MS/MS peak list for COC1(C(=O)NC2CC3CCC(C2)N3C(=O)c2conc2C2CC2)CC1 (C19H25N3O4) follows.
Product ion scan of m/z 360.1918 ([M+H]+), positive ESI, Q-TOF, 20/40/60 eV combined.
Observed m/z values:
360.1924 : 1.00 "C19H26N3O4+"; 136.0402 : 0.45 "C7H6NO2+"; 108.0452 : 0.33 "C6H6NO+"; 68.0136 : 0.20 "C3H2NO+"; 110.0973 : 0.16 "C7H12N+"; 93.0707 : 0.14 "C7H9+"; 91.0551 : 0.10 "C7H7+"; 245.1285 : 0.10 "C14H17N2O2+"; 77.0391 : 0.09 "C6H5+"; 208.1337 : 0.06 "C12H18NO2+"; 153.0666 : 0.05 "C7H9N2O2+"; 80.0499 : 0.05 "C5H6N+"
CCS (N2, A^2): 190.4
